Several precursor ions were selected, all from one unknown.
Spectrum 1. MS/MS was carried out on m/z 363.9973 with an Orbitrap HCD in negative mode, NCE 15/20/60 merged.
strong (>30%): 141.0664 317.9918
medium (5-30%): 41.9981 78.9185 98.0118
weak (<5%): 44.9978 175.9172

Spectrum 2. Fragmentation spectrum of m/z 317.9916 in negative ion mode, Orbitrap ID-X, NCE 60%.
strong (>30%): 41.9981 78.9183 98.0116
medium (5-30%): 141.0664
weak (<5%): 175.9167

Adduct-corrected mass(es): 318.9991 from 363.9973 as [M+HCOO]-, 318.9989 from 317.9916 as [M-H]-.
FORMULA: C10H14BrN3O2S
FRAGMENTS: from the [M-H]- precursor, 141.0664 C6H9N2O2-, 98.0116 C3H2N2O2-, 78.9183 Br-, 41.9981 CNO-
SMILES: CC(C)C(NC(=O)Nc1cscc1Br)C(N)=O
